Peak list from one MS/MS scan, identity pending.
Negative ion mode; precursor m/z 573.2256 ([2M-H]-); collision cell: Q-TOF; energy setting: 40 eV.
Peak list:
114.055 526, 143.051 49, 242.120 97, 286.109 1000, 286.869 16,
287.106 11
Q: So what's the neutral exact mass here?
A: 287.1158
Q: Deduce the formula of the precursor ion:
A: C32H33N2O8-
Q: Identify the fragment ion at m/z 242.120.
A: C15H16NO2-
Q: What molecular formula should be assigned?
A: C16H17NO4
Q: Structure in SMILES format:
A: O=C(O)C1CCCN1C(=O)CCc1cc2ccccc2o1
